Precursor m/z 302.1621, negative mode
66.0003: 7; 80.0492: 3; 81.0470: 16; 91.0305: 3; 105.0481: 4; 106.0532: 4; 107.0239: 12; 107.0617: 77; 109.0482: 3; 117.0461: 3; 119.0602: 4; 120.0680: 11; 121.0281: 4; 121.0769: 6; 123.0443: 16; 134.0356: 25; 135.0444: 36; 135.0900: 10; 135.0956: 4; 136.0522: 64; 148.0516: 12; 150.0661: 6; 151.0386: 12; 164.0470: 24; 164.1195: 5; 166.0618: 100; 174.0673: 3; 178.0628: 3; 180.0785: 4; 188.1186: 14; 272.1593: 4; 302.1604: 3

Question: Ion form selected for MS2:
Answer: [M-H]-
Question: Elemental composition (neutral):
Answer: C15H21N5O2
Question: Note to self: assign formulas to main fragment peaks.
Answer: 166.0618 C7H8N3O2-; 136.0522 C6H6N3O-; 107.0617 C6H7N2-
Question: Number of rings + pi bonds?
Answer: 8
Question: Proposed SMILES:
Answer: COCc1nc(O)cc(N2CCC(c3c[nH]nc3C)CC2)n1
Question: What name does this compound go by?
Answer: 2-(methoxymethyl)-6-[4-(3-methyl-1H-pyrazol-4-yl)piperidin-1-yl]pyrimidin-4-ol
Question: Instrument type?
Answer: Bruker timsTOF Pro 2
Question: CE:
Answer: 60 eV
Question: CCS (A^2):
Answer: 182.6
